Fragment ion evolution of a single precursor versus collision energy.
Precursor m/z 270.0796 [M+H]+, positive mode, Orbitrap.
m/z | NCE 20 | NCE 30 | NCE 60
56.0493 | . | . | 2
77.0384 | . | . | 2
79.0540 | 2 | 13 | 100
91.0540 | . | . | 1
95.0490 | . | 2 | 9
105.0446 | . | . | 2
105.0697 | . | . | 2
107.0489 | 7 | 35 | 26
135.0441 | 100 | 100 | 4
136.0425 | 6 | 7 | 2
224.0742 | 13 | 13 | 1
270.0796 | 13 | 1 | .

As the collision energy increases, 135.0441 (C8H7O2+) gives way to 79.0540 (C6H7+) as the dominant ion.
Product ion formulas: 224.0742 C11H14NO2S+; 135.0441 C8H7O2+; 107.0489 C7H7O+; 79.0540 C6H7+
Composition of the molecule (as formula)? C12H15NO4S
Candidate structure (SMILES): O=C(O)C(c1ccccc1)N1CCS(=O)(=O)CC1
